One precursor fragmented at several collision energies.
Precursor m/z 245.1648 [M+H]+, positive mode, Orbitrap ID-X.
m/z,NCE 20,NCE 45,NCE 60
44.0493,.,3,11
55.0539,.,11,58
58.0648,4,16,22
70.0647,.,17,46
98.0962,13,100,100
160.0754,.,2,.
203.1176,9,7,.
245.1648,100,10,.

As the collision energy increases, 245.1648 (C15H21N2O+) gives way to 98.0962 (C6H12N+) as the dominant ion.
What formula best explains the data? C15H20N2O. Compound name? Rhombifoline. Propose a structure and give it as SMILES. C=CCCN1CC2CC(C1)c1cccc(=O)n1C2.
